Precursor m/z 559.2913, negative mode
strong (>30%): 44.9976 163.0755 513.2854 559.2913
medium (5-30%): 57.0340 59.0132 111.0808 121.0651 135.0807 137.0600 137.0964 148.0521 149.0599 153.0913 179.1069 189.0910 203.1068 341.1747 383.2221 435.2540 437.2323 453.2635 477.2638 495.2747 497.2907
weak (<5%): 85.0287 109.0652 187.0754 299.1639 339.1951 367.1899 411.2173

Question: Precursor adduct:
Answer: [M+HCOO]-
Question: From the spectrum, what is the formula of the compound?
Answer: C30H42O7
Question: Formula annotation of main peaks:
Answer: 513.2854 C30H41O7-, 163.0755 C10H11O2-, 121.0651 C8H9O-
Question: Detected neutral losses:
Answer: CH2O2 (formic acid from the adduct) to 513.2854
Question: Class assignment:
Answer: Steroids and steroid derivatives
Question: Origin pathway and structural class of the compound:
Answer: Terpenoids > Triterpenoids
Question: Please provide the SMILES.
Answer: CC(C)(O)C=CC(=O)C(C)(O)C1C(O)CC2(C)C3CC=C4C(C=C(O)C(=O)C4(C)C)C3(C)C(=O)CC12C
Question: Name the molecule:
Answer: Cucurbitacin I
Question: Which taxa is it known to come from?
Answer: Ecballium elaterium, Bryonia dioica, Bryonia alba, Cucurbita maxima and others
Question: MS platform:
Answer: Orbitrap ID-X
Question: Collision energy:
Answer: stepped or merged NCE 20/30/60
